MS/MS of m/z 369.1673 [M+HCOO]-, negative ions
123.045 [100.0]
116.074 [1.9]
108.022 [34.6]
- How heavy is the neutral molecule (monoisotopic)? 324.1685
- Which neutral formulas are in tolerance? C22H22F2 (+0.4 ppm), C16H24N2O5 (+1.8 ppm), C14H26F2N2O2S (+2.4 ppm); 33 CHNOPSFCl formulas within 10 ppm
- Provide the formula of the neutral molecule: C16H24N2O5
- Interpreted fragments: 123.045 C7H7O2-, 108.022 C6H4O2-
- Sum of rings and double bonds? 6
- Output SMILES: COc1cccc(OC(C)CNC(=O)N2CCOC(CO)C2)c1
- MS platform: Bruker timsTOF Pro 2
- CE: 40 eV
- CCS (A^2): 187.5
